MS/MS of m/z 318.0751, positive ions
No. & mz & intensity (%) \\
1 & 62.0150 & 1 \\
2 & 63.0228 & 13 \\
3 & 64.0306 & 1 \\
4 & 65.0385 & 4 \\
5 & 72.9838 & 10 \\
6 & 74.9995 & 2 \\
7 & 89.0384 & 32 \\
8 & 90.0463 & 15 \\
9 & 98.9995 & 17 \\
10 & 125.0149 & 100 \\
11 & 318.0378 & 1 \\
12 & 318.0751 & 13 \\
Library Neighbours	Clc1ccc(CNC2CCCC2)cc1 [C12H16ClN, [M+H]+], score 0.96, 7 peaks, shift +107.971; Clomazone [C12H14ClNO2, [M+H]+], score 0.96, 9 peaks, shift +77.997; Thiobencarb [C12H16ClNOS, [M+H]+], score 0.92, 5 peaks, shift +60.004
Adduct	[M+H]+
Candidate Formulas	C14H12ClN5O2 (-0.4 ppm), C12H13F6NS (+1.7 ppm), C11H21ClFNO2S2 (-2.5 ppm), C11H13ClFN5O3 (-4.0 ppm), C17H10F3NO2 (+4.6 ppm); 34 CHNOPSFCl formulas within 5 ppm
Formula	C14H12ClN5O2
Fragments	125.0149 C7H6Cl+; 90.0463 C7H6+; 89.0384 C7H5+
Diagnostic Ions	125.0149 = chlorobenzyl
Name	3-(2-chlorobenzyl)-6-(2-oxopropyl)-3,6-dihydro-7H-[1,2,3]triazolo[4,5-d]pyrimidin-7-one
Smiles	n1nn(Cc2ccccc2Cl)c2ncn(CC(C)=O)c(=O)c12
Instrument	Orbitrap ID-X, MSn scans merged into one pseudo-MS2
Collision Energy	NCE 20/30/40/60 merged
